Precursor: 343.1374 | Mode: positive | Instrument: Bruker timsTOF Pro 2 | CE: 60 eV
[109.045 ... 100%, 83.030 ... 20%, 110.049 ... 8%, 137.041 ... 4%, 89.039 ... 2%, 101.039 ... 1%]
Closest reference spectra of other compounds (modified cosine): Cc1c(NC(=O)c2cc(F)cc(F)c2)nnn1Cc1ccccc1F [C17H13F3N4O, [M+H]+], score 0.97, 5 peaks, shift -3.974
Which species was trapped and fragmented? [M+H]+
Formulas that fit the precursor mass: C18H16F2N4O (+2.6 ppm), C8H14F4N10O (+3.8 ppm), C12H18F4N4O3 (-4.0 ppm), C14H25Cl2FN2O2 (+7.0 ppm), C11H22N2O10 (+7.8 ppm); 67 CHNOPSFCl formulas within 10 ppm
Q: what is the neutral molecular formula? C18H16F2N4O
Elemental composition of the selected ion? C18H17F2N4O+
Annotated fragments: 137.041 C8H6FO+, 109.045 C7H6F+
Substructure-indicative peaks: 109.045 = fluorobenzyl
Present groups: amide; benzene ring; aryl fluoride
Annotation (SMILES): c1(C(=O)Nc2nnn(Cc3ccccc3F)c2C)ccc(C)c(F)c1
